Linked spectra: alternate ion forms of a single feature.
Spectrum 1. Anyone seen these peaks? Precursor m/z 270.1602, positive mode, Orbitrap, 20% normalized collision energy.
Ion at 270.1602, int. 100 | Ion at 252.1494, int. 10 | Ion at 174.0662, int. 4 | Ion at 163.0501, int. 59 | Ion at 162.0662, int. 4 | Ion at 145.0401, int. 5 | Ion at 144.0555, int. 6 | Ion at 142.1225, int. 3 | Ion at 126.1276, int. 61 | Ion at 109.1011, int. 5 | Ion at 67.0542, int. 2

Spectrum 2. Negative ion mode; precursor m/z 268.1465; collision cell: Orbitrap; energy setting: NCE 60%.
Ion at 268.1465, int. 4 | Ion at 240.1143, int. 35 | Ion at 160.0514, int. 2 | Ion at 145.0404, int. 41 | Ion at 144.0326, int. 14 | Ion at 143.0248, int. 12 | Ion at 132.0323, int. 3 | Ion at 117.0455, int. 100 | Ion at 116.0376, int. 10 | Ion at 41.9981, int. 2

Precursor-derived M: 269.1529 from 270.1602 as [M+H]+, 269.1538 from 268.1465 as [M-H]-.
Formula	C16H19N3O
Fragments	from the [M-H]- precursor, 240.1143 C14H14N3O-, 145.0404 C8H5N2O-, 144.0326 C8H4N2O-, 143.0248 C8H3N2O-, 117.0455 C7H5N2-
Smiles	O=C(c1c[nH]c2cccnc12)N1CCCC1C1CCC1
